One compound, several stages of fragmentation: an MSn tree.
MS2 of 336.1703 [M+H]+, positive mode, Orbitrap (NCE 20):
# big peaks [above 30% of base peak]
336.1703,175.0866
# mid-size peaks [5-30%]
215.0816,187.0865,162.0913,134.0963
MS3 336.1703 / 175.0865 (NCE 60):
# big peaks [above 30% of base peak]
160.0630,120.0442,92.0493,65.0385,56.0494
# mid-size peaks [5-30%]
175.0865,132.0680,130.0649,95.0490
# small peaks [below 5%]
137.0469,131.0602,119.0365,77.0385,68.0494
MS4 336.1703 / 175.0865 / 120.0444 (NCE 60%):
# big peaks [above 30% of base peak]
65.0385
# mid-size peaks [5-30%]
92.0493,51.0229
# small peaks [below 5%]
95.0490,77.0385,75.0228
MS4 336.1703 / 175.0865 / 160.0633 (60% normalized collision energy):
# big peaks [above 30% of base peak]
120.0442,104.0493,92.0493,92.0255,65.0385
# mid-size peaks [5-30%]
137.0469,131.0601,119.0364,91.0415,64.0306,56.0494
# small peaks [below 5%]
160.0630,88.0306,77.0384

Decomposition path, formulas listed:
C20H22N3O2+, minus C10H11NO gives C10H11N2O+, minus C3H5N gives C7H6NO+
C20H22N3O2+, minus C10H11NO gives C10H11N2O+, minus CH3 gives C9H8N2O+
Q: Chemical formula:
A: C20H21N3O2
Q: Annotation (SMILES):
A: CCc1nc(OCC(=O)N(CC)c2ccccc2)c2ccccc2n1
